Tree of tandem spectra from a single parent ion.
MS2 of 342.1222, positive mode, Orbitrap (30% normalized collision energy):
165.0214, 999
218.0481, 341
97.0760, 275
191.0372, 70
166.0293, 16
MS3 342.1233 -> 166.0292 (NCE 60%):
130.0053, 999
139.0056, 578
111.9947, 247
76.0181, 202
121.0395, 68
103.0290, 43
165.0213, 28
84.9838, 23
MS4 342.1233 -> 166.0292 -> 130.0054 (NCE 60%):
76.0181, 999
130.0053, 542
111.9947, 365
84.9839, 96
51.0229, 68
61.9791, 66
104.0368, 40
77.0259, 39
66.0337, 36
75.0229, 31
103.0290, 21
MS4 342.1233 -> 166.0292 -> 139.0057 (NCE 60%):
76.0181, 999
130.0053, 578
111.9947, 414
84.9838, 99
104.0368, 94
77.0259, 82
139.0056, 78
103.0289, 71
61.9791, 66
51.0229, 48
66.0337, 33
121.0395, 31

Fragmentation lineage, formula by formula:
C16H17ClN7+ -(C8H10N5)-> C8H7ClN2+ -(C2H3)-> C6H4ClN2+
By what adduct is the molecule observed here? [M+H]+
Identify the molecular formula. C16H16ClN7
Please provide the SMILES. CCc1nccn1Cc1cn(Cc2cn3cc(Cl)ccc3n2)nn1
